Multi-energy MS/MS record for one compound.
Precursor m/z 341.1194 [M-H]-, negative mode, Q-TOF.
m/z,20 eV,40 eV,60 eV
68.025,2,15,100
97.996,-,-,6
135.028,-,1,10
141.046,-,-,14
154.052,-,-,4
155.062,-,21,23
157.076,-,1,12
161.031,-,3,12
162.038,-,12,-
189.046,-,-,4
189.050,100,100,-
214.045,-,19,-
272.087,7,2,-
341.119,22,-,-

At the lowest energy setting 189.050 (C10H9N2S-) is the base peak; at the highest, 68.025 (C2H2N3-) is.
{"fragments": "214.045 C11H8N3S-, 189.050 C10H9N2S-, 162.038 C9H8NS-, 161.031 C9H7NS-, 68.025 C2H2N3-", "formula": "C16H18N6OS", "smiles": "Cc1ccccc1-c1cnc(NC(=O)NC(C)Cn2cncn2)s1"}
